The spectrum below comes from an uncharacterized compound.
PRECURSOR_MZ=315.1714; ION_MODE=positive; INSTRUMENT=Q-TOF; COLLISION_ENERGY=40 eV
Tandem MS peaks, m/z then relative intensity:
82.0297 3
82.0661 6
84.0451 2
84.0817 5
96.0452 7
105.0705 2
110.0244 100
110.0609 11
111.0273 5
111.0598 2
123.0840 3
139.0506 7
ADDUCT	[M+H]+
FORMULA	C18H22N2O3
SMILES	Cc1ccc(C)c(OC2CCN(C(=O)c3cc(C)on3)CC2)c1
NAME	4-(2,5-dimethylphenoxy)-1-(5-methyl-1,2-oxazole-3-carbonyl)piperidine
